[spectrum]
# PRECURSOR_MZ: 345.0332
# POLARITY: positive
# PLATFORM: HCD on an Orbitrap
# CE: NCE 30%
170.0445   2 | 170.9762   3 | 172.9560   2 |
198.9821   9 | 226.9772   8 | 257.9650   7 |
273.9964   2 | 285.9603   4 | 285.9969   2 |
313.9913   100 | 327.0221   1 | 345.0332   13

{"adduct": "[M+H]+", "neutral_losses": "CH5N (methylamine) to 313.9913", "formula": "C13H14Cl2N4OS", "groups": "amide, thioether, benzene ring, aryl chloride", "smiles": "CCn1c(SCC(=O)NC)nnc1-c1ccc(Cl)cc1Cl"}
